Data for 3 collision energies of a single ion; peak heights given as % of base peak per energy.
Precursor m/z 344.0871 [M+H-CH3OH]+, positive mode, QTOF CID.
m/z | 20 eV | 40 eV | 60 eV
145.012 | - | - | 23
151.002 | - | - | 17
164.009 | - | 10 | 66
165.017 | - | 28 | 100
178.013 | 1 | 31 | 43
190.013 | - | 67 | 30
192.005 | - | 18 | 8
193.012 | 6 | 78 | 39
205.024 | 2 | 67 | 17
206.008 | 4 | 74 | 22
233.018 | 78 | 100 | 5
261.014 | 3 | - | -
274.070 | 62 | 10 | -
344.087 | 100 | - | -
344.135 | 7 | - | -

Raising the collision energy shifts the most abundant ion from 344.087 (C17H15FN3O2S+) to 165.017 (C9H6FS+).
Top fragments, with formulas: 274.070 C15H13FNOS+, 206.008 C10H5FNOS+, 193.012 C10H6FOS+, 190.013 C10H5FNS+, 178.013 C9H5FNS+, 165.017 C9H6FS+, 164.009 C9H5FS+, 151.002 C8H4FS+. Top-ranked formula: C18H18FN3O3S. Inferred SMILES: COCc1c(C(=O)N2CCCCC2c2ncon2)sc2cccc(F)c12. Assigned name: 1-[4-fluoro-3-(methoxymethyl)-1-benzothiophene-2-carbonyl]-2-(1,2,4-oxadiazol-3-yl)piperidine.
